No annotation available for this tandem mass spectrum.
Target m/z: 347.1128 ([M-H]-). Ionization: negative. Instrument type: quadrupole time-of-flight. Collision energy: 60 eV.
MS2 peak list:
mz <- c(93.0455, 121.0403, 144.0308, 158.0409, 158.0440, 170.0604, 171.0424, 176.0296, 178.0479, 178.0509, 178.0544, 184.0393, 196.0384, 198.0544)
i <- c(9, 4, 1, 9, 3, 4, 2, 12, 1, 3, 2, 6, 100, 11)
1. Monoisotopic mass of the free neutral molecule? 348.1198
2. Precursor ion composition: C17H14F3N4O-
3. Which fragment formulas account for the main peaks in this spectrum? 198.0544 C10H7F3N-, 196.0384 C10H5F3N-, 184.0393 C9H5F3N-, 158.0409 C10H5FN-, 93.0455 C5H5N2-
4. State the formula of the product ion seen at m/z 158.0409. C10H5FN-
5. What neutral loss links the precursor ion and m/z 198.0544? C7H7N3O
6. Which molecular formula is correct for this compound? C17H15F3N4O
7. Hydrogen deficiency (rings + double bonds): 11
8. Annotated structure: n1(C)c(C(=O)NCc2ccnc(C)n2)cc2cc(C(F)(F)F)ccc21
